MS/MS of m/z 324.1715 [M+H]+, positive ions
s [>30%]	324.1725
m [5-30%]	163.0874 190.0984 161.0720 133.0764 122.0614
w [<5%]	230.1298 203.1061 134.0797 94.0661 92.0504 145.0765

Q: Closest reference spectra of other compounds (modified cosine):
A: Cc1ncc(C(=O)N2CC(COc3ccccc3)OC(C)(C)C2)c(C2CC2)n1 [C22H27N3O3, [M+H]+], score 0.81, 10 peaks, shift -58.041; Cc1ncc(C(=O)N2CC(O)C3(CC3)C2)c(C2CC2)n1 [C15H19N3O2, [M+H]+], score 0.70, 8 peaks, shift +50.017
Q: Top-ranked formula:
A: C19H21N3O2
Q: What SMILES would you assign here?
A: Cc1ncc(C(=O)N2CCC(Oc3ccccc3)C2)c(C2CC2)n1
Q: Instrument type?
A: Bruker timsTOF Pro 2
Q: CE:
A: 20/40/60 eV combined
Q: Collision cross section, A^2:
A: 177.2
